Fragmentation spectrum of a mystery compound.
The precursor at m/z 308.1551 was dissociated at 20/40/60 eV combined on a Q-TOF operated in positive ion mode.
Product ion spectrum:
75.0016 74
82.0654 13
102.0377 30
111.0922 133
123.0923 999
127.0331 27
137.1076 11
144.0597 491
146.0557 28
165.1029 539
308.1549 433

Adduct [M+H]+ -> M = 308.1551 - 1.0073 = 307.1478 Da
With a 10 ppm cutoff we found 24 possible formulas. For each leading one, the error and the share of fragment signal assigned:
C11H22FN5O2S 0.0 ppm, 99%
C12H26N3O2PS -1.7 ppm, 99%
C13H26ClN3OS -2.2 ppm, 76%
C14H21N5OS +3.7 ppm, 99%
C11H25N5OS2 -7.3 ppm, 76%
Fragment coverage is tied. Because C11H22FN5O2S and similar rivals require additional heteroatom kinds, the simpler C14H21N5OS is chosen (+3.7 ppm; RDBE 7).
Consistent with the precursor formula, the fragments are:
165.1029 C9H13N2O+, loss of C5H9N3S
144.0597 C5H10N3S+, loss of C9H12N2O
123.0923 C7H11N2+, loss of C7H11N3OS
111.0922 C6H11N2+, loss of C8H11N3OS
Note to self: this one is Cc1nn(C)c(C)c1CCC(=O)Nc1nnc(C(C)C)s1, C14H21N5OS.
